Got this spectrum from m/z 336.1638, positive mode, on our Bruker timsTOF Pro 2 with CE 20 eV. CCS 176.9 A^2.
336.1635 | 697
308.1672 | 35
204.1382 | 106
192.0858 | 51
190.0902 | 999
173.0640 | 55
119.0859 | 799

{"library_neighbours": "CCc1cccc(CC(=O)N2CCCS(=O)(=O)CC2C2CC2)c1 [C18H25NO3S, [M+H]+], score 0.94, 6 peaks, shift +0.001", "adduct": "[M+H]+", "formula": "C18H25NO3S", "fragments": "308.1672 C17H26NO2S+, 204.1382 C13H18NO+, 190.0902 C8H16NO2S+, 173.0640 C8H13O2S+, 119.0859 C9H11+", "smiles": "CCc1ccccc1CC(=O)N1CCCS(=O)(=O)CC1C1CC1"}
